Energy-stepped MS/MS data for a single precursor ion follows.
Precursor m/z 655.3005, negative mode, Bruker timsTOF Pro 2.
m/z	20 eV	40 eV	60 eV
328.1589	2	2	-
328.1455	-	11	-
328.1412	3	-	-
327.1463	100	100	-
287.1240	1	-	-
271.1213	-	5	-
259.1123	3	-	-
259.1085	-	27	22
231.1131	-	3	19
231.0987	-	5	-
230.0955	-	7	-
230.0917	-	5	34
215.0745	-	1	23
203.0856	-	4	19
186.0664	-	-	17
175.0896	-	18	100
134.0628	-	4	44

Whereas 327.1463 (C17H19N4O3-) is the most intense fragment under gentle conditions, 175.0896 (C10H11N2O-) prevails under harsh ones.
ADDUCT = [2M-H]-
FORMULA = C17H20N4O3
SMILES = CCc1onc(C)c1NC(=O)c1cc(C(C)C)nc2onc(C)c12
